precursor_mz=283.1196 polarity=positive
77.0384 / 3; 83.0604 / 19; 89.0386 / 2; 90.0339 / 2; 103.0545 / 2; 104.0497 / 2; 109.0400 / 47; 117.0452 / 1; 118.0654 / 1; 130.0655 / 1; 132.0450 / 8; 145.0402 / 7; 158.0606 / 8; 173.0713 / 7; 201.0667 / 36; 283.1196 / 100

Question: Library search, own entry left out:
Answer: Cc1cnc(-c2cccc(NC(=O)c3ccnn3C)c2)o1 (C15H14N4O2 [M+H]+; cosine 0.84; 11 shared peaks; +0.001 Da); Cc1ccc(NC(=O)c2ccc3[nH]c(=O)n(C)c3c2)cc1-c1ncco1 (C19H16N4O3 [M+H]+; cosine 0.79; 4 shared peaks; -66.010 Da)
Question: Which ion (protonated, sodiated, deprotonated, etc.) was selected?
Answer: [M+H]+
Question: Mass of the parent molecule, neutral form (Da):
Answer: 282.1117
Question: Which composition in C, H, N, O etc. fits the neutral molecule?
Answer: C15H14N4O2
Question: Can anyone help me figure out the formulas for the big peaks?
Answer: 201.0667 C11H9N2O2+; 173.0713 C10H9N2O+; 158.0606 C10H8NO+; 109.0400 C5H5N2O+; 83.0604 C4H7N2+; 77.0384 C6H5+
Question: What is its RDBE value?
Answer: 11
Question: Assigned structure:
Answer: Cc1coc(-c2cccc(NC(=O)c3ccnn3C)c2)n1
Question: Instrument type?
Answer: Bruker timsTOF Pro 2
Question: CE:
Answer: stepped 20/40/60 eV
Question: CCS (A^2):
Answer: 170.6
